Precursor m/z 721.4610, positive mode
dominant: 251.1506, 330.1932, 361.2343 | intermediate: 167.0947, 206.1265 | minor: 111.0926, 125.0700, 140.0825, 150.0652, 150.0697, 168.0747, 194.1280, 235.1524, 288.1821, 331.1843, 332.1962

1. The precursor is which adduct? [2M+H]+
2. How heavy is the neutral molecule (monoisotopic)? 360.2274
3. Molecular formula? C18H28N6O2
4. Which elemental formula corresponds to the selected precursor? C36H57N12O4+
5. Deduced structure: Cc1nn(C)c(C)c1C1C(NCc2noc(C(C)(C)C)n2)CC(=O)N1C
6. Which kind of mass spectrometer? Bruker timsTOF Pro 2
7. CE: 40 eV
8. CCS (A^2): 280.8
